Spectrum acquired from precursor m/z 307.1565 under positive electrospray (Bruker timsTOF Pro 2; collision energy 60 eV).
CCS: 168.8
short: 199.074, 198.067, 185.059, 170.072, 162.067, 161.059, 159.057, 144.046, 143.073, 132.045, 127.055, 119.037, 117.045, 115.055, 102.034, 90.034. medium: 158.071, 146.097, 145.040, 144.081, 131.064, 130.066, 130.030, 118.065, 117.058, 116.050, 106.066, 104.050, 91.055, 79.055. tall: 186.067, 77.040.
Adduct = [M+H]+
Formula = C18H18N4O
Smiles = C1(Nc2nc3ccccc3c(=O)[nH]2)CCN(c2ccccc2)C1
Name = 2-[(1-phenylpyrrolidin-3-yl)amino]-3,4-dihydroquinazolin-4-one
